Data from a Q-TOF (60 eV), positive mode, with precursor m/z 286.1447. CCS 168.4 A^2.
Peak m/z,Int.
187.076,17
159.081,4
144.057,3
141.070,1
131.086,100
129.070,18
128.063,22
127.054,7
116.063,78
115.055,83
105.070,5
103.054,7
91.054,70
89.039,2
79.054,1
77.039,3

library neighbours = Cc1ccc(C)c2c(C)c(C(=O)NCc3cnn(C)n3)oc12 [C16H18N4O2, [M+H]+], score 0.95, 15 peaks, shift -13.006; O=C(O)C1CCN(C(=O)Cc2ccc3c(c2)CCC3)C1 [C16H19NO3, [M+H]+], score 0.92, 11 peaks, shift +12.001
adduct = [M+H]+
candidate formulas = C10H25ClN3O2P (+0.5 ppm), C14H20FNO4 (-0.7 ppm), C9H21ClFN5O2 (+2.3 ppm), C17H19NO3 (+3.3 ppm); 23 CHNOPSFCl formulas within 10 ppm
formula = C17H19NO3
fragments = 131.086 C10H11+, 129.070 C10H9+, 128.063 C10H8+, 116.063 C9H8+, 115.055 C9H7+
smiles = C#CCC(CO)NC(=O)c1oc2c(C)ccc(C)c2c1C
